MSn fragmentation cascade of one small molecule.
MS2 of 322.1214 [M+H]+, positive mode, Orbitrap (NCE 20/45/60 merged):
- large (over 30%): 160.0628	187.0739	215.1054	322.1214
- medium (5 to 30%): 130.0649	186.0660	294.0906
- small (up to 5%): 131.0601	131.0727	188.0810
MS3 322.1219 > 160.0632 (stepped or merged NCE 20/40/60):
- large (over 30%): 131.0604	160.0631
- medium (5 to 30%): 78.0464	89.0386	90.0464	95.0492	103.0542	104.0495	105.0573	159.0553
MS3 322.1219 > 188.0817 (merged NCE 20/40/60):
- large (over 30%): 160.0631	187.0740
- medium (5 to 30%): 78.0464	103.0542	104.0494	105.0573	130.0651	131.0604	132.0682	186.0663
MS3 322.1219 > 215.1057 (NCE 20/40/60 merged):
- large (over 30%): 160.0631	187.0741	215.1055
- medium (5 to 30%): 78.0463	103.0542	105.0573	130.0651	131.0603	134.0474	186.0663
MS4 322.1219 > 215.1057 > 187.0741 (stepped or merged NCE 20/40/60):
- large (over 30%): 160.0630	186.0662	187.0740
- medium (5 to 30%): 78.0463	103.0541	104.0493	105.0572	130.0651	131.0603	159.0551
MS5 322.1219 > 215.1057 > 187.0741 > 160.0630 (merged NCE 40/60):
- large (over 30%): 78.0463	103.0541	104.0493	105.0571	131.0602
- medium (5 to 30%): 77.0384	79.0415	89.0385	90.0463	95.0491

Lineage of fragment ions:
C15H20N3O3S+ -(C5H10O2S)-> C10H10N3O+
formula: C15H19N3O3S
smiles: CCCS(=O)(=O)Nc1cccc(-c2ccc(OCC)nn2)c1
